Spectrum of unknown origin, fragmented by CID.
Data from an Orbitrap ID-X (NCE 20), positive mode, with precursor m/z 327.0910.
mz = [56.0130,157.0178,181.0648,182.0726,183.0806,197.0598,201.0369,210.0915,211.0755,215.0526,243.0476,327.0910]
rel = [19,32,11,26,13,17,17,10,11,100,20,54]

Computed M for [M+H]+: 327.0910 - 1.0073 = 326.0837
Accurate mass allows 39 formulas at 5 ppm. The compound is C16H14N4O2S (-0.1 ppm, 12 rings plus double bonds).
Subformula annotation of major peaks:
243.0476 C14H11O2S+, loss of C2H4N4
215.0526 C13H11OS+, loss of C3H4N4O
197.0598 C13H9O2+, loss of C3H6N4S
183.0806 C13H11O+, loss of C3H4N4OS
182.0726 C13H10O+, loss of C3H5N4OS
181.0648 C13H9O+, loss of C3H6N4OS
157.0178 C4H5N4OS+, loss of C12H10O
For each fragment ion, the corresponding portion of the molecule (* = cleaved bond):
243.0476 *SCC(=O)c1ccc(Oc2ccccc2)cc1
197.0598 *C(=O)c1ccc(Oc2ccccc2)cc1
157.0178 *C(=O)CSc1nnnn1C
Our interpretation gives 2-[(1-methyl-1H-tetraazol-5-yl)sulfanyl]-1-(4-phenoxyphenyl)ethanone (C16H14N4O2S): Cn1nnnc1SCC(=O)c1ccc(Oc2ccccc2)cc1
